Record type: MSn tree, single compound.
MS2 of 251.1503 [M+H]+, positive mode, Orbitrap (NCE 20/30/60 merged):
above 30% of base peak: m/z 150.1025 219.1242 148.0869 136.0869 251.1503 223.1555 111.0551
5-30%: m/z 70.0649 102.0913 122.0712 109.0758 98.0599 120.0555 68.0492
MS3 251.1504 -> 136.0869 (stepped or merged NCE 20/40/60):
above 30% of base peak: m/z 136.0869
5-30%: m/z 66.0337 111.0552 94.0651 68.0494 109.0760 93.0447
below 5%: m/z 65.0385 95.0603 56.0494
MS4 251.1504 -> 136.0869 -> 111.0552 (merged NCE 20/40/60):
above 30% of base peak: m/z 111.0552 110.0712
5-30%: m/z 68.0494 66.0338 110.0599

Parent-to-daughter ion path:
C12H19N4O2+ -(C5H9NO2)-> C7H10N3+
Which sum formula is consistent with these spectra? C12H18N4O2
Please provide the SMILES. COCCN1CCN(c2nccc(C)n2)CC1=O
